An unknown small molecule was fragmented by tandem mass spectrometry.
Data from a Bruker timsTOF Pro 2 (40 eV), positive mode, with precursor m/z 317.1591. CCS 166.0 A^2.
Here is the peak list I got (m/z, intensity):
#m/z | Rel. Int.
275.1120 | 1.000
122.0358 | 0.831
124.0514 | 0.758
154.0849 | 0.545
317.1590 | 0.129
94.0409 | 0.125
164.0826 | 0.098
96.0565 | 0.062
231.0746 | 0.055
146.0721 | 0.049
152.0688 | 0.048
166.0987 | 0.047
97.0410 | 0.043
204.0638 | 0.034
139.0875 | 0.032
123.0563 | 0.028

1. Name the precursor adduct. [M+H]+
2. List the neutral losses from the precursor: C3H6 (propene) to 275.1120
3. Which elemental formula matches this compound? C14H19F3N4O
4. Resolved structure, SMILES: CC(C)Nc1nnccc1C(=O)N1CCCC(C(F)(F)F)C1
